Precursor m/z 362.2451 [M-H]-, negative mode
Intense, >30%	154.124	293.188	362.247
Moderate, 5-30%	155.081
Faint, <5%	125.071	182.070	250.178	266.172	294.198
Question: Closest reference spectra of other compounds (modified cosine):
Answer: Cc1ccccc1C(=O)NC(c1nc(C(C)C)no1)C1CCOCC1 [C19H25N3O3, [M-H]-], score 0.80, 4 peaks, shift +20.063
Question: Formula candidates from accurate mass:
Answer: C20H33N3O3 (+0.5 ppm), C13H30FN9O2 (+4.8 ppm), C16H29N9O (+7.9 ppm); 17 CHNOPSFCl formulas within 10 ppm
Question: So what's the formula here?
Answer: C20H33N3O3
Question: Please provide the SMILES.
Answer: CC1CCCC(CC(=O)NC(c2nc(C(C)C)no2)C2CCOCC2)C1
Question: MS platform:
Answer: Bruker timsTOF Pro 2
Question: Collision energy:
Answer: stepped 20/40/60 eV
Question: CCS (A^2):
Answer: 199.1
